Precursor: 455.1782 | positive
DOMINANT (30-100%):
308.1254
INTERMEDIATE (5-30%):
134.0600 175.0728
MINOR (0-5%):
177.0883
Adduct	[M+H]+
Formula	C20H22N8O5
Fragments	308.1254 C15H14N7O+, 175.0728 C7H7N6+, 134.0600 C8H8NO+
Class	Amino acids, peptides, and analogues
Groups	carboxylic acid; amide; aniline nitrogen; benzene ring; pyrimidine
Name	methotrexate
Smiles	CN(Cc1cnc2nc(N)nc(N)c2n1)c1ccc(C(=O)NC(CCC(=O)O)C(=O)O)cc1
Instrument	Orbitrap ID-X
Collision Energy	NCE 30%
